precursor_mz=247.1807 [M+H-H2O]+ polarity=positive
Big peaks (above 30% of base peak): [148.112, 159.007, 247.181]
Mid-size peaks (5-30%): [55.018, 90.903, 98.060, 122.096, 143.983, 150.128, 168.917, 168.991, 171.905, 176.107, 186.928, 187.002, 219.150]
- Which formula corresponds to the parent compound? C15H24N2O2
- Write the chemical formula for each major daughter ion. 219.150 C13H19N2O+; 176.107 C11H14NO+; 150.128 C10H16N+; 148.112 C10H14N+; 122.096 C8H12N+; 98.060 C5H8NO+; 55.018 C3H3O+
- What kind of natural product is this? Alkaloids > Lysine alkaloids
- In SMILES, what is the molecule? O=C1CCCC2C3CCC[N+]4([O-])CCCC(CN12)C34
- What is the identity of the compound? Oxymatrine
- Note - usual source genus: Sophora
- MS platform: Orbitrap ID-X
- CE: stepped or merged NCE 20/45/60
